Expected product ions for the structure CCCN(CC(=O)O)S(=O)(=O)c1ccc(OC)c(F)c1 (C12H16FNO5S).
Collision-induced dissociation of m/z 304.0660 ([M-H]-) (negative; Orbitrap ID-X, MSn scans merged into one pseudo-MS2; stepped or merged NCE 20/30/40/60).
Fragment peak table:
61.008/15
62.016/94
75.024/50
89.003/47
90.011/32
95.030/48
105.035/27
108.022/91
110.017/100
125.041/64
126.012/17
189.003/54
